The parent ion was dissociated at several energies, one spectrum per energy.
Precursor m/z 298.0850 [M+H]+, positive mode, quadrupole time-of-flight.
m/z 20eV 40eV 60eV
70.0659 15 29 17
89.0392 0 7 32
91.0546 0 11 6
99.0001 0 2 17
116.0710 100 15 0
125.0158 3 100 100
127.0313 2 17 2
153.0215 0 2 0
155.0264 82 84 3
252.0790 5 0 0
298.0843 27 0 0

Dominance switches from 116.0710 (C5H10NO2+) to 125.0158 (C7H6Cl+) across the collision energy range.
- Annotate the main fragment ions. 155.0264 C8H8ClO+; 127.0313 C7H8Cl+; 125.0158 C7H6Cl+; 116.0710 C5H10NO2+; 99.0001 C5H4Cl+; 91.0546 C7H7+; 89.0392 C7H5+; 70.0659 C4H8N+
- what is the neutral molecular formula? C14H16ClNO4
- Give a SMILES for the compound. COc1cccc(Cl)c1CC(=O)N1CCCC1C(=O)O
